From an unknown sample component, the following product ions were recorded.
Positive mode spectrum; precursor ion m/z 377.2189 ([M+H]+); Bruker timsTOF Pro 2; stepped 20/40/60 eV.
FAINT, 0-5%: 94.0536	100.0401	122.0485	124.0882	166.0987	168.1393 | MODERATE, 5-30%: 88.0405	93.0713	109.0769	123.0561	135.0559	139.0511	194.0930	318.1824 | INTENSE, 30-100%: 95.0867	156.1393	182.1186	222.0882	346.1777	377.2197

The [M+H]+ assignment implies a neutral mass of 377.2189 - 1.0073 = 376.2116 Da.
Mass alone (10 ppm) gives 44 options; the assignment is C19H28N4O4, error +1.5 ppm, RDBE 8.
Diagnostic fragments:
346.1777 C18H24N3O4+, loss of methylamine (CH5N)
318.1824 C17H24N3O3+, loss of C2H5NO
222.0882 C10H12N3O3+, loss of C9H17NO
182.1186 C10H16NO2+, loss of C9H13N3O2
156.1393 C9H18NO+, loss of C10H11N3O3
109.0769 C6H9N2+, loss of C13H20N2O4
95.0867 C7H11+, loss of C12H18N4O4
Pieces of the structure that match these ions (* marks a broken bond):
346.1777 *C(=O)COC(C(=O)N1CCOCC2(CCCC2)C1)C(*)c1cnn(C)c1
318.1824 *COC(C(=O)N1CCOCC2(CCCC2)C1)C(*)c1cnn(C)c1
222.0882 *C(=O)C1OCC(=O)N(C)C1c1cnn(C)c1
182.1186 *C(=O)N1CCOCC2(CCCC2)C1
The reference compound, C1OC(C(=O)N2CCOCC3(CCCC3)C2)C(c2cnn(C)c2)N(C)C1=O, has the formula C19H28N4O4.
